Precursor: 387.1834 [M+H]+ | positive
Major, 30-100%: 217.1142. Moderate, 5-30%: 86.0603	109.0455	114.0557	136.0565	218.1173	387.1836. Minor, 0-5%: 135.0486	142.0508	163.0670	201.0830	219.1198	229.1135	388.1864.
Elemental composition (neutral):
C20H23FN4O3
What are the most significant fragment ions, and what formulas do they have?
217.1142 C13H14FN2+; 114.0557 C5H8NO2+; 86.0603 C4H8NO+
In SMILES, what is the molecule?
CC1(C)CN(C(=O)CN2CCOCC2=O)C1c1nccn1-c1ccc(F)cc1
What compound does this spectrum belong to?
4-(2-{2-[1-(4-fluorophenyl)-1H-imidazol-2-yl]-3,3-dimethylazetidin-1-yl}-2-oxoethyl)morpholin-3-one
Instrument:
Bruker timsTOF Pro 2
Energy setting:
stepped 20/40/60 eV
Collision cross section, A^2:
186.4
